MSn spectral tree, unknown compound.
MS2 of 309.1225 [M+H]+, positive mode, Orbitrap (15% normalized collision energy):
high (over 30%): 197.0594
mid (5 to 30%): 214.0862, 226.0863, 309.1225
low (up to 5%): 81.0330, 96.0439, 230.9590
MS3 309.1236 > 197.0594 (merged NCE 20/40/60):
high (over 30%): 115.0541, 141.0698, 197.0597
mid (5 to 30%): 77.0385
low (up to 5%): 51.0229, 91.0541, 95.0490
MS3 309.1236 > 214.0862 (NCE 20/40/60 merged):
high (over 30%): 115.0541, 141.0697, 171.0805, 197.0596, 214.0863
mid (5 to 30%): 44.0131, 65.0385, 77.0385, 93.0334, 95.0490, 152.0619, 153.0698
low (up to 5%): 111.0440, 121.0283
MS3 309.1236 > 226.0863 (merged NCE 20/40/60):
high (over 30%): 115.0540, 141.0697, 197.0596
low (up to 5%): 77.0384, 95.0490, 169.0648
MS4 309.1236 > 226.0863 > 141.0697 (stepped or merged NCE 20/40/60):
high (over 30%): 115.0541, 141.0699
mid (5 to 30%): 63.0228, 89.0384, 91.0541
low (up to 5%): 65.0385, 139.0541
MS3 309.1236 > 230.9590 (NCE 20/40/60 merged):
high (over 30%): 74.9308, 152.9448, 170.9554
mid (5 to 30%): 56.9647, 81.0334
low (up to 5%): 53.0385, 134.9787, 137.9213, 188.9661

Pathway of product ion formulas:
C18H17N2O3+ -(C5H8N2O)-> C13H9O2+
C18H17N2O3+ -(C5H5NO)-> C13H12NO2+
C18H17N2O3+ -(C4H5NO)-> C14H12NO2+ -(C3H3NO2)-> C11H9+
1. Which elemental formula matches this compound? C18H16N2O3
2. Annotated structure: Cc1oncc1CNC(=O)c1ccc(Oc2ccccc2)cc1
